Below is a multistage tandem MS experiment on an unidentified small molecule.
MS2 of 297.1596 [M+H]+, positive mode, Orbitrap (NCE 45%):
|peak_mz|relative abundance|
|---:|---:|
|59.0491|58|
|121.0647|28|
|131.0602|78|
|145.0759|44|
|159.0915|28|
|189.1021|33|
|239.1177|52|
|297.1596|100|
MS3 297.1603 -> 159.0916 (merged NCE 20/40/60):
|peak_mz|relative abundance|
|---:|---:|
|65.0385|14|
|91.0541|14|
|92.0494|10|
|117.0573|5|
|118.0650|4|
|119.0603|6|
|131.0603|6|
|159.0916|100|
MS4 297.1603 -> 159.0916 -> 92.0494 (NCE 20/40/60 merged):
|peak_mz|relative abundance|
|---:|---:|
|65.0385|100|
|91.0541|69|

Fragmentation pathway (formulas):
C18H21N2O2+ -(C8H10O2)-> C10H11N2+
Formula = C18H20N2O2
Smiles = COCCn1c(Cc2ccc(OC)cc2)nc2ccccc21
